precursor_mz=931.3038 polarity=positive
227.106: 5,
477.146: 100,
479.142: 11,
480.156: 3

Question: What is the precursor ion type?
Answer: [2M+Na]+
Question: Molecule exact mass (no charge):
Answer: 454.1562
Question: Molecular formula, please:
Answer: C24H26N2O5S
Question: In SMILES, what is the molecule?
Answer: c1(OCc2ccccc2)ccc(CN(C)C(=O)c2ccccc2NS(C)(=O)=O)cc1OC
Question: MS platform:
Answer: Bruker timsTOF Pro 2
Question: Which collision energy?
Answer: 40 eV
Question: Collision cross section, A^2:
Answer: 282.9
